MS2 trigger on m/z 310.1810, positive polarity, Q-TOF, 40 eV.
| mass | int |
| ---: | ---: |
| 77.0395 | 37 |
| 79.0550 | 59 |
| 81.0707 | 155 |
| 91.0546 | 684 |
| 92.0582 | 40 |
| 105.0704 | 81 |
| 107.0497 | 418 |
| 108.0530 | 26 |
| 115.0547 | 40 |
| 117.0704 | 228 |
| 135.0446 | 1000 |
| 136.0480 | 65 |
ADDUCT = [M+H]+
CANDIDATE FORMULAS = C13H23N7S (+0.5 ppm), C20H23NO2 (+2.7 ppm), C10H21F2N7O2 (+4.0 ppm), C12H28ClN5S (-5.4 ppm), C17H27NO2S (-8.2 ppm); 20 CHNOPSFCl formulas within 10 ppm
FORMULA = C20H23NO2
FRAGMENTS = 135.0446 C8H7O2+, 117.0704 C9H9+, 115.0547 C9H7+, 107.0497 C7H7O+, 105.0704 C8H9+, 91.0546 C7H7+, 81.0707 C6H9+, 79.0550 C6H7+
DIAGNOSTIC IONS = 91.0546 = benzyl/tropylium; 77.0395 = phenyl
SMILES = c1ccc(C2(C)CCC(NCc3ccc(C(=O)O)cc3)C2)cc1
NAME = 4-{[(3-methyl-3-phenylcyclopentyl)amino]methyl}benzoic acid
